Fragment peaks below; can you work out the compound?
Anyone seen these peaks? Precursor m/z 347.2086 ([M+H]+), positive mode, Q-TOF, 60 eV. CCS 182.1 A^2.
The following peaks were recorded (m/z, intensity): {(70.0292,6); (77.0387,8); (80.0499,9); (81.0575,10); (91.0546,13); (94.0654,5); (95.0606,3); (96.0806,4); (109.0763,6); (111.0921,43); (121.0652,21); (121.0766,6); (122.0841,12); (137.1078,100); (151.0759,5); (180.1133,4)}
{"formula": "C18H26N4O3", "smiles": "COc1ccc(CNC(=O)NC(C)c2c(C)nn(C)c2C)c(OC)c1", "name": "1-[(2,4-dimethoxyphenyl)methyl]-3-[1-(1,3,5-trimethyl-1H-pyrazol-4-yl)ethyl]urea"}
